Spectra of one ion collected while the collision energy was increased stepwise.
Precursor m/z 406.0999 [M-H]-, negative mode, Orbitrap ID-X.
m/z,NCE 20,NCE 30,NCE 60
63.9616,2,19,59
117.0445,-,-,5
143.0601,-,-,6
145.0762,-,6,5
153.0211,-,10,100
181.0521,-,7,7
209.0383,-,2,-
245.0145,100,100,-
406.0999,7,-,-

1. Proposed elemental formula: C19H22ClN3O3S
2. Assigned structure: O=C(NCCCc1ccccc1)Nc1ccc(Cl)c(N2CCCS2(=O)=O)c1
